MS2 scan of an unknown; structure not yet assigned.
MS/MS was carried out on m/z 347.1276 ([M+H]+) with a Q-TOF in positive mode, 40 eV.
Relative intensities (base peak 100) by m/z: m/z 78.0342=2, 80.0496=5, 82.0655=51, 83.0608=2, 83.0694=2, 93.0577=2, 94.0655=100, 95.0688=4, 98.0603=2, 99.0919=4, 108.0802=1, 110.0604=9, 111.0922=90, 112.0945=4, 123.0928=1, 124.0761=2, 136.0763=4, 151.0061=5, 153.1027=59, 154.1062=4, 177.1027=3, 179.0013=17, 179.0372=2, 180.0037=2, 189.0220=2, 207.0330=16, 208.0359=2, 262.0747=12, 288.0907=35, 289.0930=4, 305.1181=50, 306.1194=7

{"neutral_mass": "346.1197", "formula": "C17H19ClN4O2", "smiles": "N#Cc1ccc(NC(=O)CCN2C3CCC2CC(=O)NC3)cc1Cl"}
